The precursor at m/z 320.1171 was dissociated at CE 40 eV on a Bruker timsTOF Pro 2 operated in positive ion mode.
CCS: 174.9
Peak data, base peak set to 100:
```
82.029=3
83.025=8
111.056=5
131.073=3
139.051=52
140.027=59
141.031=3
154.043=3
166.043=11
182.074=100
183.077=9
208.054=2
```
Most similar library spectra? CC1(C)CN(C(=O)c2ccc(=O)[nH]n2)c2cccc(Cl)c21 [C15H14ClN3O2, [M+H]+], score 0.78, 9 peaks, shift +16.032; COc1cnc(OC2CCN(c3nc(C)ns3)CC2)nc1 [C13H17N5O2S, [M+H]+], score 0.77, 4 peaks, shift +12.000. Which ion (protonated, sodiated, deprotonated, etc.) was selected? [M+H]+. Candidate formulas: C16H18ClN3O2 (+3.4 ppm), C9H21NO11 (-5.1 ppm), C9H12F3N9O (-5.9 ppm); 52 CHNOPSFCl formulas within 10 ppm. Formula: C16H18ClN3O2. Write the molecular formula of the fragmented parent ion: C16H19ClN3O2+. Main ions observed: 182.074 C10H13ClN+, 140.027 C7H7ClN+, 139.051 C6H7N2O2+. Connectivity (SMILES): c12cccc(Cl)c1C(C)(C)CN2C(=O)CCc1nc(C)no1. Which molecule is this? 1-(4-chloro-3,3-dimethyl-2,3-dihydro-1H-indol-1-yl)-3-(3-methyl-1,2,4-oxadiazol-5-yl)propan-1-one.
